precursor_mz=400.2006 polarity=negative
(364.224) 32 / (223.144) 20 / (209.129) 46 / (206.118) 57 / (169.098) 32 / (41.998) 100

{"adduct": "[M+Cl]-", "neutral_mass": "365.2315", "formula": "C19H31N3O4", "fragments": "364.224 C19H30N3O4-; 209.129 C11H17N2O2-; 206.118 C12H16NO2-; 169.098 C8H13N2O2-; 41.998 CNO-", "diagnostic_ions": "41.998 = cyanate", "groups": "amide, imide, alcohol, urea", "smiles": "CC1CC(C)(C)CC2(C1)NC(=O)N(CC(=O)NC(C)(CO)C1CC1)C2=O", "instrument": "Orbitrap ID-X", "collision_energy": "60% (normalized)"}
